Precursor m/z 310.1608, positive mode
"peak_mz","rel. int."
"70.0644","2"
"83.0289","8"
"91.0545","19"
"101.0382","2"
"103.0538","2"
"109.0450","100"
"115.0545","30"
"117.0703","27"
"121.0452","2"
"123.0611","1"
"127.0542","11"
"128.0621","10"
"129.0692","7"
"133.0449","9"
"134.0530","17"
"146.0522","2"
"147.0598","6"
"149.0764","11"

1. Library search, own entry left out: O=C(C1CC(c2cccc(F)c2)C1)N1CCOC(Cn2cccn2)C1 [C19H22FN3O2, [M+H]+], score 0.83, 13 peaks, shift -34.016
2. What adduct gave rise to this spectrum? [M+H-NH3]+
3. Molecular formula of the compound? C20H23FN2O
4. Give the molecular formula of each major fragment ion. 117.0703 C9H9+; 115.0545 C9H7+; 109.0450 C7H6F+
5. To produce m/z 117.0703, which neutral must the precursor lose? C11H12FNO
6. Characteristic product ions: 109.0450 = fluorobenzyl, 91.0545 = benzyl/tropylium
7. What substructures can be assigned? amide, primary amine, benzene ring, pyrrolidine, aryl fluoride
8. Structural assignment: NC(CCC(=O)N1CCCC1c1ccc(F)cc1)c1ccccc1
9. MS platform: Bruker timsTOF Pro 2
10. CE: 60 eV
11. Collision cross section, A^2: 173.5
